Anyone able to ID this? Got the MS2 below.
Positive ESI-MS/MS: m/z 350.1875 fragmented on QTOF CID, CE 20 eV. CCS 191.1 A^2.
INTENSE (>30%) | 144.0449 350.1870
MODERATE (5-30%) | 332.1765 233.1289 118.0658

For [M+H]+ the neutral molecule weighs 350.1875 - 1.0073 = 349.1802.
Entry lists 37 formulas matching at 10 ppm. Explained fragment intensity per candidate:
C18H24FN3O3 +0.2 ppm, 100%
C21H23N3O2 +3.4 ppm, 100%
C14H20FN9O +7.8 ppm, 100%
Result: C21H23N3O2 (+3.4 ppm, RDBE 12). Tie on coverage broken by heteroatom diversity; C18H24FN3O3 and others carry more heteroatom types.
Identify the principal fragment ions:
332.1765 C21H22N3O+, loss of water (H2O)
233.1289 C13H17N2O2+, loss of C8H7N
144.0449 C9H6NO+, loss of C12H18N2O
118.0658 C8H8N+, loss of C13H16N2O2
Substructure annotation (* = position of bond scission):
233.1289 *C(=O)Nc1ccc(C)c(NC(=O)C(C)(C)C)c1
144.0449 *C(=O)c1cccc2cc[nH]c12
118.0658 *c1cccc2cc[nH]c12
Match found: C21H23N3O2 / Cc1ccc(NC(=O)c2cccc3cc[nH]c23)cc1NC(=O)C(C)(C)C
